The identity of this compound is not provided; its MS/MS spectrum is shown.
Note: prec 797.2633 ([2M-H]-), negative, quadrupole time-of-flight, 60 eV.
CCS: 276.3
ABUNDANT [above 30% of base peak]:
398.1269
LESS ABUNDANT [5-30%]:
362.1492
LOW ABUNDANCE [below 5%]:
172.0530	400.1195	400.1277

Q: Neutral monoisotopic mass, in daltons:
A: 399.1350
Q: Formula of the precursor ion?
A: C42H43Cl2N6O6-
Q: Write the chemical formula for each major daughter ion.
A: 398.1269 C21H21ClN3O3-
Q: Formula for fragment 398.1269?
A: C21H21ClN3O3-
Q: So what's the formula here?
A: C21H22ClN3O3
Q: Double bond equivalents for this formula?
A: 12
Q: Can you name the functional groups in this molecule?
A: amide, benzene ring, imidazole, aryl chloride
Q: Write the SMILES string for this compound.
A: c1(Cl)ccccc1C1(CNC(=O)c2ccc3[nH]c(=O)n(C)c3c2)CCOCC1
